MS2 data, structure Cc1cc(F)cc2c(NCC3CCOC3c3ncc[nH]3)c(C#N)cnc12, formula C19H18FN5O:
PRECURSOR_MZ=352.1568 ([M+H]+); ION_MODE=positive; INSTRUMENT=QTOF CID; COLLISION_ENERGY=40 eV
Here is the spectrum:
108.0683,11
109.0767,18
119.0599,5 [C7H7N2+]
121.0762,47 [C7H9N2+]
139.0873,92 [C7H11N2O+]
151.0874,7 [C8H11N2O+]
194.0711,8 [C12H8N3+]
199.0546,18
214.0783,100 [C12H9FN3+]
